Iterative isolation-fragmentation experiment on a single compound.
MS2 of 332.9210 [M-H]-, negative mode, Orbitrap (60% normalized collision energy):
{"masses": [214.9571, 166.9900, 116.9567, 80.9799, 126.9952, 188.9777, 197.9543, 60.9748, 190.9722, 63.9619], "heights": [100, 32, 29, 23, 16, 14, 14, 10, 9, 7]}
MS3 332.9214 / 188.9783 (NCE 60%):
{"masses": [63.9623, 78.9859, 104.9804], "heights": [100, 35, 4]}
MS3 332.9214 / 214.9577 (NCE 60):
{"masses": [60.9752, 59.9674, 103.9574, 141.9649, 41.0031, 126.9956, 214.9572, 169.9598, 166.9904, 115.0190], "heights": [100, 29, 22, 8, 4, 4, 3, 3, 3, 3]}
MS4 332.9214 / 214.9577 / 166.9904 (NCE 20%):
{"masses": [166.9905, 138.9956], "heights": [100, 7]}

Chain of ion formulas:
C12H7Cl2O3S2-, minus C5HClOS gives C7H6ClO2S-
C12H7Cl2O3S2-, minus C4H3ClS gives C8H4ClO3S-, minus OS gives C8H4ClO2-
- Predicted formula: C12H8Cl2O3S2
- Connectivity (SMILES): O=C(CS(=O)(=O)c1ccc(Cl)cc1)c1ccc(Cl)s1
- Can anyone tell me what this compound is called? 2-[(4-chlorophenyl)sulfonyl]-1-(5-chloro-2-thienyl)ethanone
